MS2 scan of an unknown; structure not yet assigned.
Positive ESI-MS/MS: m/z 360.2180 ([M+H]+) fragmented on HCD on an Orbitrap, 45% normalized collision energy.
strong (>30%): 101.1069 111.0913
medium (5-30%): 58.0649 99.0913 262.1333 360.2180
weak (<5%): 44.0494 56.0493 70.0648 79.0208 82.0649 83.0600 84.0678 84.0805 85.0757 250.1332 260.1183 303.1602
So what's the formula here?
C22H25N5
Canonical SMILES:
CN1CCN(C=Nc2nc3c(c(-c4ccccc4)c2C#N)CCCC3)CC1
